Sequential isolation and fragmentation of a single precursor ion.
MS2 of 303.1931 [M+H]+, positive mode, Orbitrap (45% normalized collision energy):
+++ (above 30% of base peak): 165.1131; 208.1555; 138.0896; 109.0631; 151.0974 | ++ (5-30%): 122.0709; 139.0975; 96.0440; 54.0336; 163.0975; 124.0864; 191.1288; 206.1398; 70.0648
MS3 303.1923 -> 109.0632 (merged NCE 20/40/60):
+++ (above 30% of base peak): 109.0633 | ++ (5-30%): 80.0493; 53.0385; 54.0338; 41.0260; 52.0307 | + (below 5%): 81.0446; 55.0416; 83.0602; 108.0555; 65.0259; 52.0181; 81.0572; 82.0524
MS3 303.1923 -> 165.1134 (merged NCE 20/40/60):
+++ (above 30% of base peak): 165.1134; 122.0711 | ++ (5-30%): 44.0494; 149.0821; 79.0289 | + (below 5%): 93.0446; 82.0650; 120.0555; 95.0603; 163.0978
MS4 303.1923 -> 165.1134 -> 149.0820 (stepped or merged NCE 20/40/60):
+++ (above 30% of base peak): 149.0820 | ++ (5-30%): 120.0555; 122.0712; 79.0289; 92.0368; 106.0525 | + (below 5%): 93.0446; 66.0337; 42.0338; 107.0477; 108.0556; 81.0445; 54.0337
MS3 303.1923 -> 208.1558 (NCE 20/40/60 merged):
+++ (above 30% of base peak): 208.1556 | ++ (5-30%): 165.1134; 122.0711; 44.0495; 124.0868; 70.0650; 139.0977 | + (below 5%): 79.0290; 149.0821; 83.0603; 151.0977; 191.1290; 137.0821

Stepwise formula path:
C15H23N6O+ -(C10H16N3O)-> C5H7N3+
C15H23N6O+ -(C7H10N2O)-> C8H13N4+ -(CH4)-> C7H9N4+
C15H23N6O+ -(C5H5NO)-> C10H18N5+
{"formula": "C15H22N6O", "smiles": "Cc1oncc1CN1CCN(c2ccc(N(C)C)nn2)CC1"}
